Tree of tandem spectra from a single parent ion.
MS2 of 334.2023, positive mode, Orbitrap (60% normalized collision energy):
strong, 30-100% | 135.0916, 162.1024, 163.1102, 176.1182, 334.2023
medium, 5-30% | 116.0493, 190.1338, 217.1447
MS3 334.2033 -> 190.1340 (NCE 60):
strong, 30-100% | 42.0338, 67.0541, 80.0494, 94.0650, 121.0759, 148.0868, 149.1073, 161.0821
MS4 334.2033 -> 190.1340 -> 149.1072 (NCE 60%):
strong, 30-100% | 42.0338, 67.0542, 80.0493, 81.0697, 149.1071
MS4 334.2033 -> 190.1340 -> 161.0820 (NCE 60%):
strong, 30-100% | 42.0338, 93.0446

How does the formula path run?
C20H24N5+ -(C9H8N2)-> C11H16N3+ -(C2H3N)-> C9H13N2+
1. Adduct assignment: [M+H]+
2. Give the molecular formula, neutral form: C20H23N5
3. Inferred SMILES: Cc1nc2c(c(N3CCN(Cc4ccc(C#N)cc4)CC3)n1)CCC2
4. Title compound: 4-[(4-{2-methyl-5H,6H,7H-cyclopenta[d]pyrimidin-4-yl}piperazin-1-yl)methyl]benzonitrile
